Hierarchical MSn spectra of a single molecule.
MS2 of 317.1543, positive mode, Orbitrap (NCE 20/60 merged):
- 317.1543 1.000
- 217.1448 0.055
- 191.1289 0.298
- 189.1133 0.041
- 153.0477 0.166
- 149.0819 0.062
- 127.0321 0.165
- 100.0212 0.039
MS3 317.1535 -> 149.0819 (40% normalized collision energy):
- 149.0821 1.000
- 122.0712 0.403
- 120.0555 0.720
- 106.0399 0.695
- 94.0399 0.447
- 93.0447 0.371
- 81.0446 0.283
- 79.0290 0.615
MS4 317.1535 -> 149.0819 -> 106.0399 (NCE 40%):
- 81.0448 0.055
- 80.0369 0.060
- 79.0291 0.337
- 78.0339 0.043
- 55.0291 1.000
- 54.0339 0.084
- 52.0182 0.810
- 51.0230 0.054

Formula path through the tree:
C15H21N6S+ -(C8H12N2S)-> C7H9N4+ -(C2H5N)-> C5H4N3+
{"adduct": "[M+H]+", "formula": "C15H20N6S", "name": "2-(pyrrolidin-1-yl)-4-[4-(1,3-thiazol-2-yl)piperazin-1-yl]pyrimidine", "smiles": "c1cc(N2CCN(c3nccs3)CC2)nc(N2CCCC2)n1"}
